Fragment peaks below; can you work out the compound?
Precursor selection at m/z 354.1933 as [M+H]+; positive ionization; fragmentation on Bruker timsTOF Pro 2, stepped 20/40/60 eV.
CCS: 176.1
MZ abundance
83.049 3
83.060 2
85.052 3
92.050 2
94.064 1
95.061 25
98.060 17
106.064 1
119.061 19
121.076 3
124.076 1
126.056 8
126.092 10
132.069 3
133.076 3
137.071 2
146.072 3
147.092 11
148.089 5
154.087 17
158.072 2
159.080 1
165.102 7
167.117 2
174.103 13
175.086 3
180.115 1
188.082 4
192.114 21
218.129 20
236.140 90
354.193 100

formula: C19H23N5O2
smiles: Cn1nccc1C1OCCCC1C(=O)NCCn1cnc2ccccc21
